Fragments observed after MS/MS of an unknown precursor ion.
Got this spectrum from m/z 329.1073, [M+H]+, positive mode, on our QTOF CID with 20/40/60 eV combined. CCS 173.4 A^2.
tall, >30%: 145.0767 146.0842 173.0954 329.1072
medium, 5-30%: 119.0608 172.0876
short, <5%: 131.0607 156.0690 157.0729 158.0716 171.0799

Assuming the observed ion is [M+H]+, M is 329.1073 - 1.0073 = 328.1000 Da.
Formula: C16H16N4O2S, +1.9 ppm, RDBE 11 (one of 72 candidates at 10 ppm).
Main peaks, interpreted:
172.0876 C10H10N3+, loss of C6H7NO2S
145.0767 C9H9N2+, loss of C7H8N2O2S
These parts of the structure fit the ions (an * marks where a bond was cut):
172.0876 *Nc1cccc(-c2nccn2C)c1
145.0767 *c1cccc(-c2nccn2*)c1
In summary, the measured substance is Cc1ccc(S(=O)(=O)Nc2cccc(-c3nccn3C)c2)cn1, of composition C16H16N4O2S.
Heads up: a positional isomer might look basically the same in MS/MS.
